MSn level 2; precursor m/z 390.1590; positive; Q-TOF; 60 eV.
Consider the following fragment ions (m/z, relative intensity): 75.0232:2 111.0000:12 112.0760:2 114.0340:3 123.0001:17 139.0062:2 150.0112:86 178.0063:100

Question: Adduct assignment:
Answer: [M+H]+
Question: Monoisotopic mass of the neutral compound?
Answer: 389.1506
Question: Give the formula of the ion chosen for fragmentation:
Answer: C20H25ClN3O3+
Question: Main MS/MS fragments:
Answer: 178.0063 C9H5ClNO+; 150.0112 C8H5ClN+; 111.0000 C6H4Cl+
Question: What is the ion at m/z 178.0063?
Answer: C9H5ClNO+
Question: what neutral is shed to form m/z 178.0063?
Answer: C11H20N2O2
Question: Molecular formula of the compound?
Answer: C20H24ClN3O3
Question: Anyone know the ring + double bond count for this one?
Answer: 10
Question: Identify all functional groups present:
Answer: amide, benzene ring, piperidine, aryl chloride
Question: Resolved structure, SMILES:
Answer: CCCNC(=O)C1CCN(C(=O)c2c(-c3ccccc3Cl)noc2C)CC1
